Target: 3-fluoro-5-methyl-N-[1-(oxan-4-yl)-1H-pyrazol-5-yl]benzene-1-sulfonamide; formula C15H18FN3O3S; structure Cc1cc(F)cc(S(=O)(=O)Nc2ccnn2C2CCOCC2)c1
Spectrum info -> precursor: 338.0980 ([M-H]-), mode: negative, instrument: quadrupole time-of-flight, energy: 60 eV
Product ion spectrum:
(82.042,20%) (89.040,18%)(C7H5-) (107.050,2%) (109.047,100%)(C7H6F-) (120.057,11%)(C6H6N3-)
(125.041,13%) (149.053,3%) (173.008,33%)(C7H6FO2S-) (173.052,3%) (190.079,4%)
Collision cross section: 175.3
